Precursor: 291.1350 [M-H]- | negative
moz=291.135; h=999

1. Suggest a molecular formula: C15H20N2O4
2. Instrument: Orbitrap ID-X
3. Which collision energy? NCE 20%
